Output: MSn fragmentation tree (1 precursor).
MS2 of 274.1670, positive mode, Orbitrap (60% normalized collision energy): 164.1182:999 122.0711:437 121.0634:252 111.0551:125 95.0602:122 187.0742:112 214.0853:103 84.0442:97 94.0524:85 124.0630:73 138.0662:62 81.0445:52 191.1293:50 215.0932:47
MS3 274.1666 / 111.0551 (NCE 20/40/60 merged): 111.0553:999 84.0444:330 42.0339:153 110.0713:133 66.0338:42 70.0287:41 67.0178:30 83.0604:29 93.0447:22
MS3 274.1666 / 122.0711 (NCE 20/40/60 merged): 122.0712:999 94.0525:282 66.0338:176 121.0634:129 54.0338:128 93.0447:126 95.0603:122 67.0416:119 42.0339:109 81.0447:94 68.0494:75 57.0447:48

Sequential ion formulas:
C14H20N5O+, minus C9H13N3 gives C5H7N2O+
C14H20N5O+, minus C8H12N2O gives C6H8N3+
adduct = [M+H]+
formula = C14H19N5O
smiles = Cc1cc(=O)[nH]c(CNc2cc(CC(C)C)ncn2)n1
